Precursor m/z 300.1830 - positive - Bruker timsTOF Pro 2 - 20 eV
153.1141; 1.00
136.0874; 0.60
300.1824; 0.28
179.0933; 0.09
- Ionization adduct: [M+H]+
- Give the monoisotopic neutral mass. 299.1746
- Possible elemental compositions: C16H21N5O (+3.7 ppm), C11H27FN3O3P (-5.6 ppm), C12H27ClFN3O2 (-6.2 ppm), C13H25N5OS (-7.5 ppm); 15 CHNOPSFCl formulas within 10 ppm
- Give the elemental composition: C16H21N5O
- Translate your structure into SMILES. N(C(=O)Nc1ccc(CC)cc1)C1CCCn2nc(C)nc21
